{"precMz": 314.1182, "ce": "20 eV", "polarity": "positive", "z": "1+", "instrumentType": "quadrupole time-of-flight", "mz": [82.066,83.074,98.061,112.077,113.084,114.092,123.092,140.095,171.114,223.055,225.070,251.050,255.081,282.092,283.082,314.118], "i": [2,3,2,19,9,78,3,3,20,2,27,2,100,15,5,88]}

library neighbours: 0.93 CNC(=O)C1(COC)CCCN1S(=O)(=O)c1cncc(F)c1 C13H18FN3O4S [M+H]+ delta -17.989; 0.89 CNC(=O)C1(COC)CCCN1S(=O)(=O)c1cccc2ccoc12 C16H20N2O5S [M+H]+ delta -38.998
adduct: [M+H]+
candidate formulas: C13H16F5NO2 (+2.6 ppm), C13H19N3O4S (+4.1 ppm), C16H16ClN5 (+4.8 ppm), C11H21FNO6P (+6.0 ppm), C19H14F3N (+9.9 ppm); 46 CHNOPSFCl formulas within 10 ppm
formula: C13H19N3O4S
neutral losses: CH4O (methanol) to 282.092
rdbe: 6
smiles: O=S(=O)(c1cccnc1)N1CCCC1(COC)C(=O)NC
